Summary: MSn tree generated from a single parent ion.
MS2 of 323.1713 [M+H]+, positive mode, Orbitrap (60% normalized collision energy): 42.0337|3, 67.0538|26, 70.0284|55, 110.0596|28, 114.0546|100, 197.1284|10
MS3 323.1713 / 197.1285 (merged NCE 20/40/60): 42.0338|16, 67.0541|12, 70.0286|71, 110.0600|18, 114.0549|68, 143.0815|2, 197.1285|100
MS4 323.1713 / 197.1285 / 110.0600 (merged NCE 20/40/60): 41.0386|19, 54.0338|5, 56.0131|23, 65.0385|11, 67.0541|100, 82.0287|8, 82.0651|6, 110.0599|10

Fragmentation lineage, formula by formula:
C15H23N4O4+, minus C5H6N2O2 gives C10H17N2O2+, minus C4H9NO gives C6H8NO+
{"formula": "C15H22N4O4", "smiles": "c1(OC)cncc(OC2CCCN(C(=O)N3CCOCC3)C2)n1"}
